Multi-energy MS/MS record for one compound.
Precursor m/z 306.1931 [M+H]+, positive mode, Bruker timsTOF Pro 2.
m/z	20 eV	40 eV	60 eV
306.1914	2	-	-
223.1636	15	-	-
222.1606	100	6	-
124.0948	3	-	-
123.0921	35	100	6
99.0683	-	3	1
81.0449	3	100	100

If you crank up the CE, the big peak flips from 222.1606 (C12H20N3O+) to 81.0449 (C4H5N2+).
{"fragments": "222.1606 C12H20N3O+, 123.0921 C7H11N2+, 81.0449 C4H5N2+", "formula": "C15H23N5O2", "smiles": "Cc1noc(C2C(C)OCCN2Cc2ccn(C(C)C)n2)n1"}
